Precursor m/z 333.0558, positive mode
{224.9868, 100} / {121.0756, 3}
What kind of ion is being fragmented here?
[M+H]+
So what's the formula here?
C17H14Cl2N2O
Main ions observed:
224.9868 C11H7Cl2O+
Suggested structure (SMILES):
Clc1cc(Cl)cc(-c2ccc(CNCc3ccccn3)o2)c1
Which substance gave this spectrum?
1-[5-(3,5-dichlorophenyl)furan-2-yl]-N-(pyridin-2-ylmethyl)methanamine
Instrument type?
Orbitrap ID-X
Energy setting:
NCE 20%
